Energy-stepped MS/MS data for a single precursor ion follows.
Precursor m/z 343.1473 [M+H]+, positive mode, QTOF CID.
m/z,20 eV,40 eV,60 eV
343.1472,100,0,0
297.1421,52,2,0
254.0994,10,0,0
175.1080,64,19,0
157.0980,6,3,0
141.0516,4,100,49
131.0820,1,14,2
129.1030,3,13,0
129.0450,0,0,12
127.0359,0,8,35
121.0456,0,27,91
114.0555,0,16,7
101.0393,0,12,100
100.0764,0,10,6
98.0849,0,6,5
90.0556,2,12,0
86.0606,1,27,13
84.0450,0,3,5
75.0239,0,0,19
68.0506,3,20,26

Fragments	297.1421 C15H19F2N2O2+; 175.1080 C7H15N2O3+; 141.0516 C8H7F2+; 131.0820 C5H11N2O2+; 129.1030 C6H13N2O+; 127.0359 C7H5F2+; 114.0555 C5H8NO2+; 100.0764 C5H10NO+
Formula	C16H20F2N2O4
Name	2-{[(4R)-1-[3-(2,5-difluorophenyl)propanoyl]-4-hydroxypyrrolidin-3-yl](methyl)amino}acetic acid
Smiles	c1cc(F)cc(CCC(=O)N2CC(O)C(N(C)CC(=O)O)C2)c1F
